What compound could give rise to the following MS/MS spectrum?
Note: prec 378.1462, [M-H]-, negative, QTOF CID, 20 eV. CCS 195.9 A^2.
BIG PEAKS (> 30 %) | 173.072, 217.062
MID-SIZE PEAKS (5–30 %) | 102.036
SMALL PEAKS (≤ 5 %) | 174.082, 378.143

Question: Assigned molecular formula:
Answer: C21H21N3O4
Question: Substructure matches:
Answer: ester; amide; benzene ring
Question: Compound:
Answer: [(2-ethylphenyl)carbamoyl]methyl 3-ethyl-4-oxo-3,4-dihydrophthalazine-1-carboxylate
Question: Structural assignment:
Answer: CCc1ccccc1NC(=O)COC(=O)c1nn(CC)c(=O)c2ccccc12
